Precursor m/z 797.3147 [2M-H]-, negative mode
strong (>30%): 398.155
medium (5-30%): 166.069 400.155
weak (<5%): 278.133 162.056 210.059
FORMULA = C21H25N3O3S
GROUPS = amide; phenol; benzene ring; piperazine; thiazole
SMILES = Cc1nc(C2CCCC2)sc1C(=O)N1CCN(C(=O)c2ccccc2O)CC1
NAME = 2-[4-(2-cyclopentyl-4-methyl-1,3-thiazole-5-carbonyl)piperazine-1-carbonyl]phenol
INSTRUMENT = Bruker timsTOF Pro 2
COLLISION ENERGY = stepped 20/40/60 eV
CCS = 274.2
